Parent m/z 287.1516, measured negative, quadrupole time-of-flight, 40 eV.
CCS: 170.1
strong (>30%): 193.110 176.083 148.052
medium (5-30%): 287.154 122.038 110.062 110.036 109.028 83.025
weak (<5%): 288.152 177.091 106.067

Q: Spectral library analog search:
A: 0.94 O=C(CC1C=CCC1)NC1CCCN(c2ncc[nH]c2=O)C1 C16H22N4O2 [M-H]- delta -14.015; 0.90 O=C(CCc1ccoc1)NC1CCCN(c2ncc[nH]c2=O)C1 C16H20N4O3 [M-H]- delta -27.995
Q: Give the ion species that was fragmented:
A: [M-H]-
Q: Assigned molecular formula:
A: C15H20N4O2
Q: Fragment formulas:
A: 193.110 C9H13N4O-; 176.083 C9H10N3O-; 148.052 C7H6N3O-
Q: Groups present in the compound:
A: amide, piperidine
Q: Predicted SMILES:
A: O=C(NC1CCCN(c2ncc[nH]c2=O)C1)C1CC=CC1
